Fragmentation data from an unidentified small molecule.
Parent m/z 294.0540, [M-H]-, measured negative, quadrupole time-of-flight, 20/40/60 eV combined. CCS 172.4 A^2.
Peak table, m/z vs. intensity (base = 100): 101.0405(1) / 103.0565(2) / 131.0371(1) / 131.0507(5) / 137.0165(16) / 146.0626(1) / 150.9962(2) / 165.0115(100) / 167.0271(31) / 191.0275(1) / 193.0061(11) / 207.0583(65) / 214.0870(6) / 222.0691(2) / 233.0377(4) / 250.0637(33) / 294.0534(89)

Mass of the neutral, [M-H]- basis: 294.0540 + 1.0073 = 295.0613 Da
Accurate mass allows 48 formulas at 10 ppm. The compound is C14H14ClNO4 (+0.5 ppm, 8 rings plus double bonds).
Which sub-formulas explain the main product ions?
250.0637 C13H13ClNO2-, loss of carbon dioxide (CO2)
233.0377 C13H10ClO2-, loss of CH3NO2
214.0870 C13H12NO2-, loss of CHClO2
193.0061 C10H6ClO2-, loss of C4H7NO2
167.0271 C9H8ClO-, loss of C5H5NO3
165.0115 C9H6ClO-, loss of C5H7NO3
137.0165 C8H6Cl-, loss of C6H7NO4
131.0507 C9H7O-, loss of C5H6ClNO3
ID: Cc1c(C(=O)NC(C)(C)C(=O)O)oc2c(Cl)cccc12  FORMULA: C14H14ClNO4
